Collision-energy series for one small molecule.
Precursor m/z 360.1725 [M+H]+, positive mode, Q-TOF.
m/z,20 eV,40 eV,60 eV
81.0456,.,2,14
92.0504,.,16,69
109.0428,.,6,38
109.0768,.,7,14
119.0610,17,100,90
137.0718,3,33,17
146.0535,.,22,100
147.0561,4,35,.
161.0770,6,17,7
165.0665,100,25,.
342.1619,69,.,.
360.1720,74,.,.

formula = C19H22FN3O3
smiles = O=C(NC1CC(O)(Cc2cccc(F)c2)C1)c1c[nH]nc1C1CCOC1
